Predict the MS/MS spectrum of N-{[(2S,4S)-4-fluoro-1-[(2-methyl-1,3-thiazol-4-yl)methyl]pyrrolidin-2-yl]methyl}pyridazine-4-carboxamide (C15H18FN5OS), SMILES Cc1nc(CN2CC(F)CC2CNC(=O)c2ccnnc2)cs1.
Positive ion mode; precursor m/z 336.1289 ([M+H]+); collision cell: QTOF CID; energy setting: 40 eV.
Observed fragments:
major [30-100%]: m/z 112.0220
moderate [5-30%]: m/z 70.9951,199.0707,179.0644
CCS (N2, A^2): 175.4
